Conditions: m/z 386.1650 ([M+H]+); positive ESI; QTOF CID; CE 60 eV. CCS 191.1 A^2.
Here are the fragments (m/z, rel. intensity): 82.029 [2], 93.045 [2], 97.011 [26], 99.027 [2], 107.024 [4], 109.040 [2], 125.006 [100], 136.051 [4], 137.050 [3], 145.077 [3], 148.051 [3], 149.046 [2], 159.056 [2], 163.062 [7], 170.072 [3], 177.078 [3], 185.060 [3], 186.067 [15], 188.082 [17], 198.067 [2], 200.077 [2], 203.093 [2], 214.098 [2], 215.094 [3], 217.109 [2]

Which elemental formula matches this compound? C19H23N5O2S
Groups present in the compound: amide; aniline nitrogen; piperidine; thiophene; pyrimidine
Propose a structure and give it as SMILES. c12c(C)noc1ncnc2N1CCC(C(C)NC(=O)c2cscc2C)CC1
